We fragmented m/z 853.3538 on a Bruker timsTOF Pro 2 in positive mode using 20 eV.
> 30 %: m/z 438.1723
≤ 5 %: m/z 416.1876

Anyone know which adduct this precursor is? [2M+Na]+. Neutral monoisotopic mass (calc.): 415.1820. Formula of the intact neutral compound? C21H23F2N5O2. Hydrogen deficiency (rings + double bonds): 12.
